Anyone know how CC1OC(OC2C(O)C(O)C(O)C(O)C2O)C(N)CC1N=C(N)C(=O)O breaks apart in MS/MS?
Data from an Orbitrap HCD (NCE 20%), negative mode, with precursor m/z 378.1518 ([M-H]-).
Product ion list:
# strong [30-100%]
161.0451 [C6H9O5-]; 172.1086 [C7H14N3O2-]; 378.1503 [C14H24N3O9-]
# medium [5-30%]
179.0556 [C6H11O6-]
# weak [0-5%]
101.0240 [C4H5O3-]; 110.0607 [C6H8NO-]; 128.0712 [C6H10NO2-]; 154.0982 [C7H12N3O-]; 198.0876 [C8H12N3O3-]
